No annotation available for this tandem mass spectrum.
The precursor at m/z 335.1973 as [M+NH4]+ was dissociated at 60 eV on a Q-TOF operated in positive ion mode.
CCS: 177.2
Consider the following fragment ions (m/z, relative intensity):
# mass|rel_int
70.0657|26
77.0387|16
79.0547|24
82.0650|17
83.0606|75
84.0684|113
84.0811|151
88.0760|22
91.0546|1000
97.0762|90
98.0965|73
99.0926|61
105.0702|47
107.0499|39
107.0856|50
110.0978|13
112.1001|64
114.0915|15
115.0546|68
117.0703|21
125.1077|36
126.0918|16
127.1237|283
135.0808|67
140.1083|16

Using [M+NH4]+, the arithmetic 335.1973 - 18.0338 gives 317.1635 Da for M.
Even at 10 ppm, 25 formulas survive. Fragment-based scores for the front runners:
C11H23N7O2S +0.3 ppm, 93%
C18H23NO4 +2.4 ppm, 96%
C16H20FN5O -5.4 ppm, 96%
C12H24N5O3P +5.7 ppm, 93%
C11H20FN7O3 +7.3 ppm, 93%
Fragment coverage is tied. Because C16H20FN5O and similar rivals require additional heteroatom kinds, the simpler C18H23NO4 is chosen (+2.4 ppm; RDBE 8).
Taking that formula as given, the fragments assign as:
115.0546 C9H7+, loss of C9H20N2O4
107.0856 C8H11+, loss of C10H16N2O4
98.0965 C6H12N+, loss of C12H15NO4
91.0546 C7H7+, loss of C11H20N2O4; benzyl/tropylium
84.0811 C5H10N+, loss of C13H17NO4
Annotation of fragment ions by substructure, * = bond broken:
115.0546 *CC(*)c1cccc(C)c1
107.0856 *C(*)c1cccc(C)c1
91.0546 *c1cccc(C)c1
In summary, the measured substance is Cc1cccc(C2CCCN2C(=O)C2=CC(O)C(O)C(O)C2)c1, of composition C18H23NO4.
